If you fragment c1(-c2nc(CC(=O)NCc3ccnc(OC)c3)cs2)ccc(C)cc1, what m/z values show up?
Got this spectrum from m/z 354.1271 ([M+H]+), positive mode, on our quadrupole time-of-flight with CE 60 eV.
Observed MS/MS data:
m/z|relative abundance (%)
188.0534|29
123.0554|23
118.0656|100
110.0606|32
94.0653|18
92.0498|10
70.9951|54
